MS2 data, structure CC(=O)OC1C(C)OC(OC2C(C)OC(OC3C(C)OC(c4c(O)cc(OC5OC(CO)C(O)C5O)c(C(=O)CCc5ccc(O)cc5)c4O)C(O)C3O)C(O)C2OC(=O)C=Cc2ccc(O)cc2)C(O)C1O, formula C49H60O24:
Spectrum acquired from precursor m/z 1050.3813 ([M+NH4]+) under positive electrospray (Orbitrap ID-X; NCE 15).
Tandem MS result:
Big peaks (above 30% of base peak): 147.044, 189.076, 293.102, 335.113, 567.187
Mid-size peaks (5-30%): 171.065, 275.091, 481.172
